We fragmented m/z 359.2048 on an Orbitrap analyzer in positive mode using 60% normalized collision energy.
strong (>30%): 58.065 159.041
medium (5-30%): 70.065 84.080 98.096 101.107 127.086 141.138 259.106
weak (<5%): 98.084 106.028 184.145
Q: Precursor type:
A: [M+H]+
Q: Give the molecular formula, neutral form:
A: C17H25F3N4O
Q: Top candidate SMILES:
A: CC(CN1CCN(C)CC1)NC(=O)NCc1cccc(C(F)(F)F)c1
Q: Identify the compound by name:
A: 3-[1-(4-methylpiperazin-1-yl)propan-2-yl]-1-{[3-(trifluoromethyl)phenyl]methyl}urea
